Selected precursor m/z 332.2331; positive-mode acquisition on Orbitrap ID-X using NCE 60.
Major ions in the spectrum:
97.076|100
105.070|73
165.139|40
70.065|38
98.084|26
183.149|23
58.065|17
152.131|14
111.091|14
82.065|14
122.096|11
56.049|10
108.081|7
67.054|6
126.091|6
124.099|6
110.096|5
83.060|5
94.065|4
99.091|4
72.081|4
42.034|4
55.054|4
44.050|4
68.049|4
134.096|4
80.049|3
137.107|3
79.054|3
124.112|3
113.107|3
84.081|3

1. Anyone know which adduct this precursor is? [M+H]+
2. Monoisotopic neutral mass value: 331.2260
3. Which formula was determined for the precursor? C19H30N3O2+
4. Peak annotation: 165.139 C10H17N2+; 105.070 C8H9+; 98.084 C5H10N2+; 97.076 C5H9N2+; 70.065 C4H8N+
5. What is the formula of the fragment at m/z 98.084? C5H10N2+
6. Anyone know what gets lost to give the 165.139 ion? C9H13NO2
7. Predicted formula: C19H29N3O2
8. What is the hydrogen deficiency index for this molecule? 7
9. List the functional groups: amide; alcohol; tertiary amine; benzene ring; piperazine
10. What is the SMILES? Cc1ccc(CNC(=O)CN2CCN(CC(O)C3CC3)CC2)cc1
